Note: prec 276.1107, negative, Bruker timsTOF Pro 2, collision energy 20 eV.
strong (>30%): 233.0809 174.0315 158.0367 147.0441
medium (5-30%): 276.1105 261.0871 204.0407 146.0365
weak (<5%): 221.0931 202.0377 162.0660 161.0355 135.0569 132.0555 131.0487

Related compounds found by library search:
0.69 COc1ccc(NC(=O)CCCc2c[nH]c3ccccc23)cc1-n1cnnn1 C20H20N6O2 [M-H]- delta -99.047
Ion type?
[M-H]-
Possible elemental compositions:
C12H15N5O3 (+1.8 ppm), C9H19ClF3N3O (+4.0 ppm), C10H20N3O4P (-4.2 ppm), C7H15F4N5O2 (+6.5 ppm), C10H12FN9 (-7.2 ppm); 15 CHNOPSFCl formulas within 10 ppm
So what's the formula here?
C12H15N5O3
Give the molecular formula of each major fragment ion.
261.0871 C11H11N5O3-; 202.0377 C8H4N5O2-; 158.0367 C8H4N3O-; 147.0441 C9H7O2-; 146.0365 C7H4N3O-
Structure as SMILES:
CCOCC(=O)Nc1ccc(OC)c(-n2cnnn2)c1
